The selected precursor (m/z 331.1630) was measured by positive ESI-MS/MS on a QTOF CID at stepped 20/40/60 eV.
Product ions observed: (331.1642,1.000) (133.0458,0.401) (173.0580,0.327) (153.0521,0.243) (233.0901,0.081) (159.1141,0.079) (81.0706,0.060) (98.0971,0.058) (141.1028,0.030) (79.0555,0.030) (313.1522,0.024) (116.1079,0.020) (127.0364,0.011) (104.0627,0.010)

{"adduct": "[M+H]+", "formula": "C16H21F3N2O2", "smiles": "OC1CCC(NC(=O)NC(C)c2ccc(C(F)(F)F)cc2)CC1"}
